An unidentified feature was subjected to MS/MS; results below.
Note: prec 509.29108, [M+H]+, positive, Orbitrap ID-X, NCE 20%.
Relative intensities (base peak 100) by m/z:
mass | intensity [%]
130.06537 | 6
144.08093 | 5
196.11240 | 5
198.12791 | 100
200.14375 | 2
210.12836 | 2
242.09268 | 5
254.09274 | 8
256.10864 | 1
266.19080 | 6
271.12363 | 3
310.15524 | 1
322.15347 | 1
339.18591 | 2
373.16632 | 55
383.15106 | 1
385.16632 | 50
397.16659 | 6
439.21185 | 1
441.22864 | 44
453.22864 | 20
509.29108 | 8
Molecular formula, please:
C32H36N4O2
Assigned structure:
C=CC(C)(C)C12CC3C(=O)N4C(CC5(C(C)(C)C=C)c6ccccc6NC45)C(=O)N3C1Nc1ccccc12
Structure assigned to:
Amauromine
